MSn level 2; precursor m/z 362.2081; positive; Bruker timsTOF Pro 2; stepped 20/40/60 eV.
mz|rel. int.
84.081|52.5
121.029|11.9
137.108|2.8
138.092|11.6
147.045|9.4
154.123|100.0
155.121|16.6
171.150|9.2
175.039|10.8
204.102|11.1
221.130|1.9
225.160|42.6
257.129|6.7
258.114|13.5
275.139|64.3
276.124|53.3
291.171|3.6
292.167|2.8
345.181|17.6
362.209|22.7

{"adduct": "[M+H]+", "candidate_formulas": "C19H27N3O4 (+1.8 ppm), C20H23N7 (-1.9 ppm), C13H28N7O3P (+4.7 ppm), C19H28ClN5 (-6.9 ppm), C18H30F2NO2P (+7.2 ppm); 37 CHNOPSFCl formulas within 10 ppm", "formula": "C19H27N3O4", "diagnostic_ions": "84.081 = tetrahydropyridinium (piperidine type)", "groups": "amide, benzene ring, piperidine", "smiles": "CCCC(=O)NC1CCCN(C(=O)CCOc2ccccc2C(N)=O)C1"}
